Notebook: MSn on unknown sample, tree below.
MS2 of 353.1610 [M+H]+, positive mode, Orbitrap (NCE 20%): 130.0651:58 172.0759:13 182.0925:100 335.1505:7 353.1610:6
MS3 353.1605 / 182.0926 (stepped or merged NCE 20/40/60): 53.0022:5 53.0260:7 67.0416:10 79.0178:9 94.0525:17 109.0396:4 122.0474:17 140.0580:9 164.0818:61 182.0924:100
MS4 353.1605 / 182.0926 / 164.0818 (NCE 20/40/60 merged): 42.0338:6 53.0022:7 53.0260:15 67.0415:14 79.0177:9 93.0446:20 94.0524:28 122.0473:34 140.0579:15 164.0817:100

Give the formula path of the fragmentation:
C19H21N4O3+, minus C11H9NO gives C8H12N3O2+, minus H2O gives C8H10N3O+
Q: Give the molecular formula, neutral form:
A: C19H20N4O3
Q: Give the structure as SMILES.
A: CC1Cn2nc(C(=O)O)cc2CN1C(=O)CCc1c[nH]c2ccccc12
